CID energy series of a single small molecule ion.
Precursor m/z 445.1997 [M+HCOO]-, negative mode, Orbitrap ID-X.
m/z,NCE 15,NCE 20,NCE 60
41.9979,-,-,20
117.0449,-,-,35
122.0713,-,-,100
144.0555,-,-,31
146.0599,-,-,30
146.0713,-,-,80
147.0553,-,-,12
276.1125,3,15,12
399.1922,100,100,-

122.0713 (C6H8N3-) becomes the base peak at high energy, while 399.1922 (C23H23N6O-) holds that role at low energy.
{"fragments": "399.1922 C23H23N6O-; 146.0713 C8H8N3-; 144.0555 C8H6N3-; 122.0713 C6H8N3-; 117.0449 C7H5N2-; 41.9979 CNO-", "formula": "C23H24N6O", "smiles": "Cc1cc(C)nc(NC(Cc2ccccc2)C(=O)NCc2nc3ccccc3[nH]2)n1"}
